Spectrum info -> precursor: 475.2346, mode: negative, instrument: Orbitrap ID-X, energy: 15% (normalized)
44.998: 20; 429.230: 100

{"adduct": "[M+HCOO]-", "candidate_formulas": "C20H37F3O4S (-0.2 ppm), C26H30N4O2 (-1.1 ppm), C24H35N2O3P (-5.0 ppm); 50 CHNOPSFCl formulas within 5 ppm", "formula": "C26H30N4O2", "fragments": "429.230 C26H29N4O2-", "neutral_losses": "CH2O2 (formic acid from the adduct) to 429.230", "smiles": "NC(=O)C1CCCN(c2ccc(C(=O)N3CCC(c4cc5ccccc5[nH]4)CC3)cc2)C1"}
